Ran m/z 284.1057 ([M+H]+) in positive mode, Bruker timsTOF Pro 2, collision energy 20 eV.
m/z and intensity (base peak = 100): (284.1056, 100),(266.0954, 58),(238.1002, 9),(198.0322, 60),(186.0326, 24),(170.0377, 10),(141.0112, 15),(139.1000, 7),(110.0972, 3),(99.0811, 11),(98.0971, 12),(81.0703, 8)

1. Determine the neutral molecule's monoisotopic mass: 283.0975
2. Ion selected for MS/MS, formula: C14H19ClNO3+
3. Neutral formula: C14H18ClNO3
4. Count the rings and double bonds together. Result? 6
5. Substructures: amide, alcohol, benzene ring, pyrrolidine, aryl chloride
6. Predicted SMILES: CC1(CO)CCCN1C(=O)COc1ccccc1Cl
7. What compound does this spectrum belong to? 2-(2-chlorophenoxy)-1-[2-(hydroxymethyl)-2-methylpyrrolidin-1-yl]ethan-1-one
